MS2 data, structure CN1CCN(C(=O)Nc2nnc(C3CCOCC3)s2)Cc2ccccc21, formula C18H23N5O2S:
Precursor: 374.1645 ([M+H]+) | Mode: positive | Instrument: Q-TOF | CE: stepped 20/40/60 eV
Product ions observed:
strong (>30%): 163.124 212.049 146.097
medium (5-30%): 134.097 120.081 131.073 194.039
weak (<5%): 189.103 374.165 168.023 69.009
CCS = 190.2
